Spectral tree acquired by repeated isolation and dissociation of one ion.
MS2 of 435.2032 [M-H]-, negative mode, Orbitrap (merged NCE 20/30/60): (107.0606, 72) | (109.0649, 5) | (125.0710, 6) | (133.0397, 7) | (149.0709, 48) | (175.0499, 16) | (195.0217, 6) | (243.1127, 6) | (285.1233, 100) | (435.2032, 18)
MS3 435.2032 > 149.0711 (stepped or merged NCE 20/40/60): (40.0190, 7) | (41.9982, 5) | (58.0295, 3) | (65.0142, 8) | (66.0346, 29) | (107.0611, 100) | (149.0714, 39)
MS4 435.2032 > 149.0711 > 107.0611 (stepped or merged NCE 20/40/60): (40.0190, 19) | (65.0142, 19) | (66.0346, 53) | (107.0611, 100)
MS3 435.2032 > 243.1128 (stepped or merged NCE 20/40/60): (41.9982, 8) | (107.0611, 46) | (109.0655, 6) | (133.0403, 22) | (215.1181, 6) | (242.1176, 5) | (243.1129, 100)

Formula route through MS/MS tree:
C24H27N4O4- -(C16H18N2O3)-> C8H9N2O- -(C2H2O)-> C6H7N2-
C24H27N4O4- -(C10H12N2O2)-> C14H15N2O2-
Question: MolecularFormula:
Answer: C24H28N4O4
Question: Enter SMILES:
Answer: CC(=O)Nc1cccc(NC(=O)C2CCC(C(=O)Nc3cccc(NC(C)=O)c3)CC2)c1
Question: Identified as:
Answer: N,N'-bis[3-(acetylamino)phenyl]cyclohexane-1,4-dicarboxamide
